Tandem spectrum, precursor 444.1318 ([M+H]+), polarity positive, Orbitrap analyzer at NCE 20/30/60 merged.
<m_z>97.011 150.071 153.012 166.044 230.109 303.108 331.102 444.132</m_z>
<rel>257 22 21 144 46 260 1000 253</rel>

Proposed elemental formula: C21H22FN5OS2. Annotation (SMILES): O=C(CSc1cc(N2CCN(c3ccccc3F)CC2)ncn1)NCc1cccs1.
